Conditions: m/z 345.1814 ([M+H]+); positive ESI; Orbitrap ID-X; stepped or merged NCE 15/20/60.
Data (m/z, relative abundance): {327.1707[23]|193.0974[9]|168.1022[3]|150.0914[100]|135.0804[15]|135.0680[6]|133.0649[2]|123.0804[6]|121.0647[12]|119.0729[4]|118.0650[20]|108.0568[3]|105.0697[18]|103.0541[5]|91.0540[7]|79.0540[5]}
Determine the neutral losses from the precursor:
H2O (water) to 327.1707
Any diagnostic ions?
91.0540 = benzyl/tropylium
Based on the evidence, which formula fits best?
C19H24N2O4
Index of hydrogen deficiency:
9
Structure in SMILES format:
COc1cccc(C(O)CNC(=O)NC(C)c2cccc(OC)c2)c1
